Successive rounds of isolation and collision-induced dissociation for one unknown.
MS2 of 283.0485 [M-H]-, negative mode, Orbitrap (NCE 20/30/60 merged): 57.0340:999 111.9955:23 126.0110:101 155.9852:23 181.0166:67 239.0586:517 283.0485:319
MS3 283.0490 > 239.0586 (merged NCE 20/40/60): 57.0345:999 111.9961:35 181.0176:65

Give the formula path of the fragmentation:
C12H12ClN2O4- -(CO2)-> C11H12ClN2O2-
- Which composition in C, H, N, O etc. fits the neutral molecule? C12H13ClN2O4
- Structural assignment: O=C(O)CC1COCCN1C(=O)c1ccc(Cl)cn1
